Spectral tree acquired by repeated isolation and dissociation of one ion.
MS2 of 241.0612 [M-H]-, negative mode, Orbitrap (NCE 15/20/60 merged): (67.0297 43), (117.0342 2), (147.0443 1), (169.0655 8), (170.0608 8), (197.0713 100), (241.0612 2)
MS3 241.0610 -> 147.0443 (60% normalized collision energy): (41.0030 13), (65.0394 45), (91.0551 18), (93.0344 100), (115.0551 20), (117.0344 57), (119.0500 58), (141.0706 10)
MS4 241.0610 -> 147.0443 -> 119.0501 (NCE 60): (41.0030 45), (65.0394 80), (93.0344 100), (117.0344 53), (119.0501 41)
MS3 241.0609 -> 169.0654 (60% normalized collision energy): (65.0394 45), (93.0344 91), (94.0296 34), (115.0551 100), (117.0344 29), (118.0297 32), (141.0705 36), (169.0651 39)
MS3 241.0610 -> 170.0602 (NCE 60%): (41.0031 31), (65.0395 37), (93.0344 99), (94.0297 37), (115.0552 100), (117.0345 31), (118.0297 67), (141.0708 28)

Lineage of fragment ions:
C13H9N2O3- -(C4H2N2O)-> C9H7O2- -(CO)-> C8H7O-
Elemental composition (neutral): C13H10N2O3. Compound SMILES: O=C(O)c1oc2ccccc2c1Cn1cccn1. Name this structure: 3-(1H-pyrazol-1-ylmethyl)-1-benzofuran-2-carboxylic acid.
